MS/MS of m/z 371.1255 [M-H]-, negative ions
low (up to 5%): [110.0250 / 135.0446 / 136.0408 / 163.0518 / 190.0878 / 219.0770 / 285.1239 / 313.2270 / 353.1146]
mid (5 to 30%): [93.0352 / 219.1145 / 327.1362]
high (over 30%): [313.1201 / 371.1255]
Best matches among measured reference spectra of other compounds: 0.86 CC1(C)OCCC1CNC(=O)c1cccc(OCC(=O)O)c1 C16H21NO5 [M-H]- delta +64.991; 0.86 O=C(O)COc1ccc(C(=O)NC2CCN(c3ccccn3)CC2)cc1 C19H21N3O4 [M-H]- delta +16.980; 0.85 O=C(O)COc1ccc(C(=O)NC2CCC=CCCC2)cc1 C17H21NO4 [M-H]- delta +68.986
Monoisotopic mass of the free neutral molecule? 372.1321
Which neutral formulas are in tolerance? C19H20N2O6 (+1.7 ppm), C10H22F5N4O3P (-5.9 ppm), C18H21N4O3P (-6.3 ppm), C12H25N2O9P (+8.1 ppm); 111 CHNOPSFCl formulas within 10 ppm
Formula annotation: C19H20N2O6
How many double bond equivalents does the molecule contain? 11
Write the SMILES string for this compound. c1(C(=O)N2CCC(NC(=O)c3cccc(OCC(=O)O)c3)CC2)ccoc1
Instrument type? Bruker timsTOF Pro 2
CE: 20/40/60 eV combined
Collision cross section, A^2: 186.8
